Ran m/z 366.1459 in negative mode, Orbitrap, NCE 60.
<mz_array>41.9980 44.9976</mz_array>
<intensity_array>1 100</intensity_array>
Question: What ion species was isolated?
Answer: [M+HCOO]-
Question: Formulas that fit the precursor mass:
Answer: C19H19N3O2 (-0.1 ppm), C10H21FN7O2P (-0.4 ppm), C16H23ClF3N (+1.8 ppm), C12H19N9S (-2.2 ppm), C12H16FN9O (+4.7 ppm); 17 CHNOPSFCl formulas within 5 ppm
Question: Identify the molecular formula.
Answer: C19H19N3O2
Question: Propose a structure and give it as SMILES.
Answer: O=C(NCCc1ccccc1)NCc1ccc(-c2ccco2)nc1
